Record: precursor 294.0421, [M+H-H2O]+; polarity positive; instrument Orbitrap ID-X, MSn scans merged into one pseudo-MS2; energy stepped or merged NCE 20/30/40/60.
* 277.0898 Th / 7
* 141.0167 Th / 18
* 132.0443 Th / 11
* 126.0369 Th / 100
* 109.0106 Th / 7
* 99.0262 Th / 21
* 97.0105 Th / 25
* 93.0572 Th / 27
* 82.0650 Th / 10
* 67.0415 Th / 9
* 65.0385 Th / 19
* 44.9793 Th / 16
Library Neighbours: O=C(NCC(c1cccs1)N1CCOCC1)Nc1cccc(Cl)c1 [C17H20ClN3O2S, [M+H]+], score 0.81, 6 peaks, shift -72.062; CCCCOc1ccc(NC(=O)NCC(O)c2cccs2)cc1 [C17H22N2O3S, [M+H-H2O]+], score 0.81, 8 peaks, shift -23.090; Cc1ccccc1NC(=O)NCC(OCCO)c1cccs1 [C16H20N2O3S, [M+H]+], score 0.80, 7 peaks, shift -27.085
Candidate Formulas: C14H14FNO2S2 (+1.3 ppm), C10H10F4N3O2P (+2.3 ppm), C11H15F2NO3S2 (-2.4 ppm), C16H10ClN3O2 (-2.5 ppm); 32 CHNOPSFCl formulas within 5 ppm
Formula: C14H14FNO2S2
Fragments: 126.0369 C6H8NS+; 99.0262 C5H7S+; 97.0105 C5H5S+
Smiles: c1cc(C(O)CNC(=O)CSc2ccc(F)cc2)cs1
